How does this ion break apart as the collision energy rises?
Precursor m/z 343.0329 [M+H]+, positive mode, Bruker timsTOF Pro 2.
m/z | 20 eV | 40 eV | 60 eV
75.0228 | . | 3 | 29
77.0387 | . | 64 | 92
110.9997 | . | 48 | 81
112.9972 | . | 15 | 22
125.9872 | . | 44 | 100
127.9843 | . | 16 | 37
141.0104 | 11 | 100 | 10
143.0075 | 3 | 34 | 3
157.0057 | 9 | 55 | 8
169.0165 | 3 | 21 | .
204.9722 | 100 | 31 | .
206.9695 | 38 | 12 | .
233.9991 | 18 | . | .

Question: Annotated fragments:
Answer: 233.9991 C8H9ClNO3S+, 204.9722 C7H6ClO3S+, 110.9997 C6H4Cl+, 77.0387 C6H5+, 75.0228 C6H3+
Question: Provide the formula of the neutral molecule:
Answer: C11H13ClF2N2O4S
Question: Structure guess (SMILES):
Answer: COc1ccc(S(=O)(=O)NCC(=O)NCC(F)F)cc1Cl
